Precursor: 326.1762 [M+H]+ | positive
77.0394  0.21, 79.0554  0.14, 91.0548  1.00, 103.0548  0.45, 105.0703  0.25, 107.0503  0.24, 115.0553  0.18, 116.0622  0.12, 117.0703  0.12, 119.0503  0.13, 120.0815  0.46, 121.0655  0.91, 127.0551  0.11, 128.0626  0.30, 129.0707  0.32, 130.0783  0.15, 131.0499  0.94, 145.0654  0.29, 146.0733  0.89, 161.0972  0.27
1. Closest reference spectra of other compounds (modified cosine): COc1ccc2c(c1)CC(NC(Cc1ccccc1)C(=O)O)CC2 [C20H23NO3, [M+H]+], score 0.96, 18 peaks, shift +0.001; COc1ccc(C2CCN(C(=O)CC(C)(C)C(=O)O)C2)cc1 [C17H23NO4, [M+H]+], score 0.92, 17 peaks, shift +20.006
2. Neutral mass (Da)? 325.1678
3. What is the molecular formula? C20H23NO3
4. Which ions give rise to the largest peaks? 146.0733 C10H10O+, 131.0499 C9H7O+, 121.0655 C8H9O+, 120.0815 C8H10N+, 91.0548 C7H7+
5. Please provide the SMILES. COc1cccc2c1CCC(NC(Cc1ccccc1)C(=O)O)C2
6. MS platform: Bruker timsTOF Pro 2
7. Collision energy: 60 eV
8. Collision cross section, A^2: 246.2
